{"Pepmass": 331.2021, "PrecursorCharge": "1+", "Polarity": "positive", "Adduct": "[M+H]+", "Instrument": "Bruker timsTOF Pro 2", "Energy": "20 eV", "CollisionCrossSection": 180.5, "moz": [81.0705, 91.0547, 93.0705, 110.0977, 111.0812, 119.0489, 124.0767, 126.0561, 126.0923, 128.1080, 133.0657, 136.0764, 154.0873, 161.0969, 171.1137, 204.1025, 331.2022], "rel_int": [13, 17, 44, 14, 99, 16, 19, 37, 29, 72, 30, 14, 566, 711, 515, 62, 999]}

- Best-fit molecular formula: C19H26N2O3
- Tentative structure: COc1ccccc1C1(CNC(=O)N2CCC3(CCOC3)C2)CC1
- Identified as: N-{[1-(2-methoxyphenyl)cyclopropyl]methyl}-2-oxa-7-azaspiro[4.4]nonane-7-carboxamide
